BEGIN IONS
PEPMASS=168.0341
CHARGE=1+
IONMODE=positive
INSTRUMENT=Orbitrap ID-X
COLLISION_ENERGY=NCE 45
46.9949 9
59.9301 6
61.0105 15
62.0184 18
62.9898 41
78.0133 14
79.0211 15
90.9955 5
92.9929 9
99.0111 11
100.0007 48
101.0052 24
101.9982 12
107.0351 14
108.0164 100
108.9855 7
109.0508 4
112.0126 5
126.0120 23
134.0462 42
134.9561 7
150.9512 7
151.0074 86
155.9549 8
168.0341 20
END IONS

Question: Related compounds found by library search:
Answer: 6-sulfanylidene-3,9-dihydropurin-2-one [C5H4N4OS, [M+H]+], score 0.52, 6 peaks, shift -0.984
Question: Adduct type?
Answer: [M+H]+
Question: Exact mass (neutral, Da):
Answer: 167.0266
Question: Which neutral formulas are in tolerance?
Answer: C6H11Cl2N (-0.2 ppm), C5H5N5S (+1.5 ppm), C4H7ClFN3O (+3.9 ppm)
Question: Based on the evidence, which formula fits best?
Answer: C5H5N5S
Question: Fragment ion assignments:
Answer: 151.0074 C5H3N4S+, 134.0462 C5H4N5+
Question: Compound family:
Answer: Organoheterocyclic compounds > Imidazopyrimidines > Purines and purine derivatives
Question: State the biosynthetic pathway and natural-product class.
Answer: Alkaloids; Pseudoalkaloids
Question: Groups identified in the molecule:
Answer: thiol, imidazole, pyrimidine
Question: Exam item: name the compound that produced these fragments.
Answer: 6-Thioguanine
Question: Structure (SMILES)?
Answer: Nc1nc(S)c2[nH]cnc2n1
Question: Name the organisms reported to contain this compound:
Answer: Paris polyphylla
